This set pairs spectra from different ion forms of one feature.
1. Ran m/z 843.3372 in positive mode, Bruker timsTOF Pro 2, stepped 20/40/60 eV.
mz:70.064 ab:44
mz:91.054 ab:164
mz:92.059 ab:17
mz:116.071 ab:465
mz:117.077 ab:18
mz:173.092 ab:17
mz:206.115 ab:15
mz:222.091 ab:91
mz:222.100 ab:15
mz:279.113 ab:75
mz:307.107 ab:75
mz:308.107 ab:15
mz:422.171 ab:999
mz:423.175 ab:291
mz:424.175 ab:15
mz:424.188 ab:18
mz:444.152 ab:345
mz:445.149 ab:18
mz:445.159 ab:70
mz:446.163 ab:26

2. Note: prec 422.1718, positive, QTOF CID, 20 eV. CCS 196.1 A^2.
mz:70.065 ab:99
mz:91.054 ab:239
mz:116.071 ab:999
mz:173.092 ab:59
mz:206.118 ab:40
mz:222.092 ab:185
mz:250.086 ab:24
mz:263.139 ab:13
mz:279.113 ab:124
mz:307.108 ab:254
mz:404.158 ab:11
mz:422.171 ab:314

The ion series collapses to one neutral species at 421.1650 from 843.3372 as [2M+H]+, 421.1645 from 422.1718 as [M+H]+.
Formula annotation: C23H23N3O5
MS2 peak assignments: from the [2M+H]+ precursor, 422.171 C23H24N3O5+; 279.113 C17H15N2O2+; 222.091 C15H12NO+; 116.071 C5H10NO2+; 91.054 C7H7+
Assigned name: 1-{2-[(2-benzyl-3-oxo-2,3-dihydro-1H-isoindol-1-yl)formamido]acetyl}pyrrolidine-2-carboxylic acid
Translate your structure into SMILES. O=C(O)C1CCCN1C(=O)CNC(=O)C1c2ccccc2C(=O)N1Cc1ccccc1
